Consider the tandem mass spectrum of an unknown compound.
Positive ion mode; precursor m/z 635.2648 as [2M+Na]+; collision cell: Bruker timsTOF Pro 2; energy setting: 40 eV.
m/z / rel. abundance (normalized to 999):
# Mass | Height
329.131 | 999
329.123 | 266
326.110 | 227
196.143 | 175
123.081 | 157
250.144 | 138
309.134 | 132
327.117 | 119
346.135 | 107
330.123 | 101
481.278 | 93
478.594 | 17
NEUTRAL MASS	306.1380
FRAGMENTS	123.081 C8H11O+
FORMULA	C16H19FN2O3
NAME	3-(5-tert-butyl-1,3-oxazol-2-yl)-N-(2-fluoro-4-hydroxyphenyl)propanamide
SMILES	CC(C)(C)c1cnc(CCC(=O)Nc2ccc(O)cc2F)o1
